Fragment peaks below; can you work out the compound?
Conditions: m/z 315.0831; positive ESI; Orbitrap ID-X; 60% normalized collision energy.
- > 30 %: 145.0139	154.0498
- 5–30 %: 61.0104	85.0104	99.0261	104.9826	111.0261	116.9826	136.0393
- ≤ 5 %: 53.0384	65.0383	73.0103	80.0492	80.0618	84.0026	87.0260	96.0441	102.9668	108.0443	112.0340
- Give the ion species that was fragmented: [M+H]+
- Neutral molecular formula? C13H18N2O3S2
- Please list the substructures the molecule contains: amide, alcohol, thioether, pyridine
- Inferred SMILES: Cn1cccc(C(=O)NCC2(O)CSCCSC2)c1=O
